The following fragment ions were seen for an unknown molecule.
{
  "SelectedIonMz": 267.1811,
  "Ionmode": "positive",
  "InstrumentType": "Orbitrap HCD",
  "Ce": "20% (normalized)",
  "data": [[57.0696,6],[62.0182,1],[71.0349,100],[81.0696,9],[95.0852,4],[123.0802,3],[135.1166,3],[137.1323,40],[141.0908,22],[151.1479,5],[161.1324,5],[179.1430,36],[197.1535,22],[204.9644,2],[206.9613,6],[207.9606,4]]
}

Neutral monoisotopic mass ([M+H]+): 267.1811 - 1.0073 = 266.1738 Da
There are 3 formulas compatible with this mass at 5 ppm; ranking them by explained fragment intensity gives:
C13H22N4O2 -1.7 ppm, 95%
C8H23ClN8 +1.5 ppm, 2%
C12H26O6 +3.3 ppm, 2%
Evidence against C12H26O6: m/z 71.0349 is matched only by CH3N4+ from C13H22N4O2.
Fragment-based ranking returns C13H22N4O2; error = -1.7 ppm, RDBE = 5.
Assigned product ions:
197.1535 C12H21O2+, loss of CH2N4
179.1430 C12H19O+, loss of CH4N4O
161.1324 C12H17+, loss of CH6N4O2
151.1479 C11H19+, loss of C2H4N4O2
141.0908 C8H13O2+, loss of C5H10N4
137.1323 C10H17+, loss of C3H6N4O2
81.0696 C6H9+, loss of C7H14N4O2
71.0349 CH3N4+, loss of C12H20O2
57.0696 C4H9+, loss of C9H14N4O2; butyl cation
Answer: C13H22N4O2, CC(C)(C)C1CCC(CC(=O)O)(n2cnnn2)CC1
